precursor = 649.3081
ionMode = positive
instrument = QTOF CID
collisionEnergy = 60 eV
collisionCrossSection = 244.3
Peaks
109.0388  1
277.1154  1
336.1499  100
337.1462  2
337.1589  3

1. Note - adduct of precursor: [2M+Na]+
2. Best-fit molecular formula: C15H21F2N3O2
3. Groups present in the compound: amide, tertiary amine, benzene ring, aryl fluoride
4. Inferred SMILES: CC(C)N(CC(N)=O)CC(=O)NCCc1c(F)cccc1F
